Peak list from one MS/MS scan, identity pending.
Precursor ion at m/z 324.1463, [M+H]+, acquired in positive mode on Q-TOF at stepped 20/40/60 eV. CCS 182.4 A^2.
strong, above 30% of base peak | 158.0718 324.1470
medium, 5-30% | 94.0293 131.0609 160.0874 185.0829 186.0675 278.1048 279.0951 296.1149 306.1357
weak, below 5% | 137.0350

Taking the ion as [M+H]+, the neutral mass is 324.1463 - 1.0073 = 323.1390 Da.
Filtering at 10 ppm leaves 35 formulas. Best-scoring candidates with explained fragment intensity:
C14H18FN5O3 -1.1 ppm, 96%
C17H17N5O2 +2.5 ppm, 96%
C15H22N3O3P -2.6 ppm, 96%
C12H18ClN9 +5.1 ppm, 89%
Tied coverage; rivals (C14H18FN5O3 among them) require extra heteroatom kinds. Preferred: C17H17N5O2, +2.5 ppm, RDBE 12.
Taking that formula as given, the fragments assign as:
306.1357 C17H16N5O+, loss of water (H2O)
296.1149 C15H14N5O2+, loss of ethylene (C2H4)
278.1048 C15H12N5O+, loss of ethanol (C2H6O)
186.0675 C10H8N3O+, loss of C7H10N2O
160.0874 C9H10N3+, loss of C8H8N2O2
158.0718 C9H8N3+, loss of C8H10N2O2
94.0293 C5H4NO+, loss of C12H14N4O
Pretty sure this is N-(6-ethoxypyridin-2-yl)-5-(1-methyl-1H-pyrazol-4-yl)pyridine-3-carboxamide, C17H17N5O2, SMILES CCOc1cccc(NC(=O)c2cncc(-c3cnn(C)c3)c2)n1.
